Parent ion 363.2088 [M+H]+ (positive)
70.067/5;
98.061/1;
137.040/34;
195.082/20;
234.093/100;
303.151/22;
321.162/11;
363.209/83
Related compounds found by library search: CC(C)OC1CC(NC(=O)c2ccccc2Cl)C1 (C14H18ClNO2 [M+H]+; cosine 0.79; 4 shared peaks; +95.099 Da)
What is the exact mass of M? 362.2006
Candidate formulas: C20H27FN2O3 (+2.6 ppm), C18H24F2N6 (-4.2 ppm), C28H26 (-5.3 ppm), C15H25F3N6O (-7.4 ppm); 41 CHNOPSFCl formulas within 10 ppm
Elemental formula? C20H27FN2O3
Losses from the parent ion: C3H6 (propene) to 321.162
Which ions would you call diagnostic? 70.067 = pyrrolinium (proline/pyrrolidine immonium)
Structural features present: amide; benzene ring; pyrrolidine; aryl fluoride
Structural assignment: CC(C)OCc1cc(C(=O)N2CCC(C(=O)N3CCCC3)C2)ccc1F
MS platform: Bruker timsTOF Pro 2
Energy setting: 20 eV
Collision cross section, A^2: 193.0
